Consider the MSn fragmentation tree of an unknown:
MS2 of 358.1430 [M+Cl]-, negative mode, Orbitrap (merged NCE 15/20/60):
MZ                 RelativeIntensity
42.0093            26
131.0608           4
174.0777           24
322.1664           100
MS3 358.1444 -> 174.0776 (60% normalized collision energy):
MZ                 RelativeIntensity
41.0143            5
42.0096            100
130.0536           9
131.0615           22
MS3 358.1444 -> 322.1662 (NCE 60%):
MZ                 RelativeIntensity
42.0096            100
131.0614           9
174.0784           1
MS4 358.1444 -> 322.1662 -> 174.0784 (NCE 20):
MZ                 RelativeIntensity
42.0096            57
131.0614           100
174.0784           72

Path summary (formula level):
C18H21ClN5O- -(C10H13ClO)-> C8H8N5-
C18H21ClN5O- -(ClH)-> C18H20N5O- -(C10H12O)-> C8H8N5-
formula	C18H21N5O
smiles	c1cc(-n2nnnc2NCC(O)c2cc(C)cc(C)c2)ccc1C
